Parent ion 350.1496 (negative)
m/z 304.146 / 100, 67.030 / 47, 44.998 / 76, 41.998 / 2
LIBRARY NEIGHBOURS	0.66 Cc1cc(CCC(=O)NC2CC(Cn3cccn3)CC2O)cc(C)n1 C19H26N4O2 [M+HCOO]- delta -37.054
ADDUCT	[M+HCOO]-
FORMULA	C19H19N3O
FRAGMENTS	304.146 C19H18N3O-, 67.030 C3H3N2-
RDBE	12
GROUPS	amide, benzene ring, imidazole
SMILES	O=C(NCCCn1ccnc1)c1ccc(-c2ccccc2)cc1
NAME	N-[3-(1H-imidazol-1-yl)propyl][1,1'-biphenyl]-4-carboxamide
INSTRUMENT	Orbitrap ID-X
COLLISION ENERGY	merged NCE 15/20/60
